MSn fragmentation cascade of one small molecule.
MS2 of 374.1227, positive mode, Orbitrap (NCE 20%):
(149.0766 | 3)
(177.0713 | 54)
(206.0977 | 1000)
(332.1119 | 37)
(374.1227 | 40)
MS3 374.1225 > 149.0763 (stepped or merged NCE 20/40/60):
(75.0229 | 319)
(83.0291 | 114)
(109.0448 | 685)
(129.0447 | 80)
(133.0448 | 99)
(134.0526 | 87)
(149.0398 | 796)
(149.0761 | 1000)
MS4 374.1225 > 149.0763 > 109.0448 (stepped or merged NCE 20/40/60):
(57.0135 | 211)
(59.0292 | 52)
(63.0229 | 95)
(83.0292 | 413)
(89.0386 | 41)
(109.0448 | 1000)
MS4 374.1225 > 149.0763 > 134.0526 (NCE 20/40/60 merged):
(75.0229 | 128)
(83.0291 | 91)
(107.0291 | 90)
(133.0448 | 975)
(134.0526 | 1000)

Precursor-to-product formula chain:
C20H21FNO3S+ -(C10H11NO3S)-> C10H10F+ -(C3H4)-> C7H6F+
C20H21FNO3S+ -(C10H11NO3S)-> C10H10F+ -(CH3)-> C9H7F+
ADDUCT	[M+H]+
FORMULA	C20H20FNO3S
SMILES	CC(=O)Oc1cc2c(s1)CCN(C(C(=O)C1CC1)c1ccccc1F)C2
NAME	Prasugrel
